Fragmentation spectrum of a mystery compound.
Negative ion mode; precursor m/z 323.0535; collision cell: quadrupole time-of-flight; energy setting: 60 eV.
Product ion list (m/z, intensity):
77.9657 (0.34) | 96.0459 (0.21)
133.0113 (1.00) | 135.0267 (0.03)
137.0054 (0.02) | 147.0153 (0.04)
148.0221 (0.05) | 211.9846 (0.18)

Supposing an [M-H]- ion, M works out to 323.0535 + 1.0073 = 324.0608 Da.
92 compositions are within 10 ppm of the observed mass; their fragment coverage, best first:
C7H13F4N4O4P -0.9 ppm, 100%
C14H16N2O3S2 +1.7 ppm, 100%
C11H17FN2O4S2 -1.9 ppm, 100%
Rather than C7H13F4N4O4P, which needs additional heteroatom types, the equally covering C14H16N2O3S2 is selected (+1.7 ppm, RDBE 8).
The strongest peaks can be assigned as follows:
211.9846 C8H6NO2S2-, loss of C6H9NO
133.0113 C8H5S-, loss of C6H10N2O3S
96.0459 C5H6NO-, loss of C9H9NO2S2
77.9657 NO2S-, loss of C14H15NOS
Annotation: O=C1CCC(NS(=O)(=O)c2csc3ccccc23)CCN1, C14H16N2O3S2
